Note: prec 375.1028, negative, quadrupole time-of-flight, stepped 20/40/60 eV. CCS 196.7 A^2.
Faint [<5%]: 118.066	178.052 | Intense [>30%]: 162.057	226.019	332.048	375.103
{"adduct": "[M-H]-", "formula": "C18H20N2O5S", "smiles": "CC(C)Oc1ccc(NS(=O)(=O)c2ccc(N3CCOC3=O)cc2)cc1", "name": "4-(2-oxo-1,3-oxazolidin-3-yl)-N-[4-(propan-2-yloxy)phenyl]benzene-1-sulfonamide"}
